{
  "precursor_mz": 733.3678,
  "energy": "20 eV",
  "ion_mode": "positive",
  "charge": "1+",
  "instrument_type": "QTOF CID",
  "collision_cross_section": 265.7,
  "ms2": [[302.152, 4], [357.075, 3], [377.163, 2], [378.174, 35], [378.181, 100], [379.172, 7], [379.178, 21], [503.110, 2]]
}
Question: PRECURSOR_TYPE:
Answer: [2M+Na]+
Question: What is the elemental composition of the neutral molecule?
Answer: C20H25N3O3
Question: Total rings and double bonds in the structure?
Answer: 10
Question: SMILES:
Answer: n1oc(C(=O)Nc2ccc3c(c2)CCC(=O)N3CC)cc1C(CC)CC
